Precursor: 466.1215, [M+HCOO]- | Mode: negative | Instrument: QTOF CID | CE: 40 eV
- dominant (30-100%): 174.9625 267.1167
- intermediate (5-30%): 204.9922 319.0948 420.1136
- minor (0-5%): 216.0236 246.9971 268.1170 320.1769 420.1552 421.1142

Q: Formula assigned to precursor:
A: C21H25ClN3O5S-
Q: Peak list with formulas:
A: 420.1136 C20H23ClN3O3S-, 267.1167 C13H19N2O2S-, 174.9625 C6H4ClO2S-
Q: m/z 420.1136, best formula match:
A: C20H23ClN3O3S-
Q: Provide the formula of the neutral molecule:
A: C20H24ClN3O3S
Q: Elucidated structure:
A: CN(C1CCN(Cc2ccccc2)CC1)S(=O)(=O)c1cc(Cl)cc(C(N)=O)c1
Q: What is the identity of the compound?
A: 3-[(1-benzylpiperidin-4-yl)(methyl)sulfamoyl]-5-chlorobenzamide
